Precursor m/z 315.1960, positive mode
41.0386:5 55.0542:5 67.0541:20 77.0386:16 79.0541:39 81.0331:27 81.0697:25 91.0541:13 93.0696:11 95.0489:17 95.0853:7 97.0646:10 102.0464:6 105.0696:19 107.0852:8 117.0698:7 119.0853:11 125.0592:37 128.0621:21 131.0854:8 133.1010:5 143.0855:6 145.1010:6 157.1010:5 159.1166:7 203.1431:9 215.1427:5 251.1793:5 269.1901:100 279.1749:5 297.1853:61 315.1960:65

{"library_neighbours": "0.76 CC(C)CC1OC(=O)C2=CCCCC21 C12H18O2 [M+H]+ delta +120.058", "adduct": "[M+H-H2O]+", "neutral_mass": "332.1988", "formula": "C20H28O4", "precursor_ion": "C20H27O3+", "fragments": "297.1853 C20H25O2+; 269.1901 C19H25O+; 128.0621 C10H8+; 125.0592 C7H9O2+; 81.0697 C6H9+; 81.0331 C5H5O+; 79.0541 C6H7+; 67.0541 C5H7+", "rdbe": "7", "class": "Diterpenoids", "np_class": "Terpenoids > Diterpenoids > Colensane and Clerodane diterpenoids", "smiles": "CC1CC(O)C2(C)C(C(=O)O)=CCCC2C1(C)CCc1ccoc1", "name": "5-[2-(FURAN-3-YL)ETHYL]-8-HYDROXY-5,6,8A-TRIMETHYL-3,4,4A,6,7,8-HEXAHYDRONAPHTHALENE-1-CARBOXYLIC ACID", "reported_from": "Duranta erecta, Dodonaea viscosa", "instrument": "Orbitrap ID-X, MSn scans merged into one pseudo-MS2", "collision_energy": "merged NCE 20/30/40/60"}
